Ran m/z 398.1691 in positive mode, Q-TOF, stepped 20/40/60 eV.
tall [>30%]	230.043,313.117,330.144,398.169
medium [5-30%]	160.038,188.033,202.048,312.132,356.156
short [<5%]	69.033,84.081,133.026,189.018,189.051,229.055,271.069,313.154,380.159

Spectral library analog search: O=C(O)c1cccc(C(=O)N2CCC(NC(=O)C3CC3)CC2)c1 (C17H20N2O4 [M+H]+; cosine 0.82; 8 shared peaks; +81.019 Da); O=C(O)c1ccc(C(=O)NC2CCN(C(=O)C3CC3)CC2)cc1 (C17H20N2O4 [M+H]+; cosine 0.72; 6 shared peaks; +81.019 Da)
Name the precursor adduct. [M+H]+
Determine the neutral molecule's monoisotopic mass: 397.1613
Which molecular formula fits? C19H22F3N3O3
Unsaturation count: 9
Assigned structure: CC(=O)Nc1cc(C(=O)N2CCC(NC(=O)C3CC3)CC2)cc(C(F)(F)F)c1
